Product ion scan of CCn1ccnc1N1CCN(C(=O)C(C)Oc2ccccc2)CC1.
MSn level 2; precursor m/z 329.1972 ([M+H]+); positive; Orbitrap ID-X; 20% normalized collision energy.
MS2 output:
124.0869/5 (C6H10N3+), 137.0947/4 (C7H11N3+), 181.1449/11 (C9H17N4+), 235.1557/2 (C12H19N4O+), 311.1869/2 (C18H23N4O+), 329.1973/100 (C18H25N4O2+)
